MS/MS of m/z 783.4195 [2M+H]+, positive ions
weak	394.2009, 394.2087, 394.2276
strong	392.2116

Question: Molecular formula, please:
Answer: C19H29N5O2S
Question: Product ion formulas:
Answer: 392.2116 C19H30N5O2S+
Question: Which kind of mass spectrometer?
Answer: Bruker timsTOF Pro 2
Question: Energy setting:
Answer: 20 eV
